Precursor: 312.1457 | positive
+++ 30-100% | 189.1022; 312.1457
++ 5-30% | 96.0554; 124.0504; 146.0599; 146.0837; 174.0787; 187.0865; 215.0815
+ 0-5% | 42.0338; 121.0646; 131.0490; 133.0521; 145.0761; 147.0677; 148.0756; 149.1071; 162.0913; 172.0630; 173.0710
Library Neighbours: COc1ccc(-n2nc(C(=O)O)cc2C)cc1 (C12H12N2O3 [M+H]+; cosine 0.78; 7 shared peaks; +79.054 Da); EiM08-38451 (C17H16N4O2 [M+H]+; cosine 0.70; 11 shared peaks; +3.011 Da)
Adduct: [M+H]+
Formula: C16H17N5O2
Fragments: 189.1022 C11H13N2O+; 174.0787 C10H10N2O+; 96.0554 C4H6N3+
Smiles: c1cc(OC)ccc1-c1cc(C(=O)Nc2cnn(C)c2)n(C)n1
Instrument: Orbitrap ID-X
Collision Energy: stepped or merged NCE 20/45/60
